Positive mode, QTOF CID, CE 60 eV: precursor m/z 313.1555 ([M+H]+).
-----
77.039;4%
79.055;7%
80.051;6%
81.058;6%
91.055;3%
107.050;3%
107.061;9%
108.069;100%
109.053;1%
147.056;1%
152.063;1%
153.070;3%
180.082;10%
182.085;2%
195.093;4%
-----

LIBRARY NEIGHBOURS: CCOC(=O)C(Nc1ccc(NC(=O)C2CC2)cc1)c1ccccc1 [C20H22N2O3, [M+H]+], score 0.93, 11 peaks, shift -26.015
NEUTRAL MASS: 312.1474
FORMULA: C18H20N2O3
PRECURSOR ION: C18H21N2O3+
FRAGMENTS: 195.093 C13H11N2+, 180.082 C13H10N+, 108.069 C6H8N2+, 107.061 C6H7N2+, 79.055 C6H7+
NAME: ethyl 2-[(4-acetamidophenyl)amino]-2-phenylacetate
SMILES: CCOC(=O)C(Nc1ccc(NC(C)=O)cc1)c1ccccc1
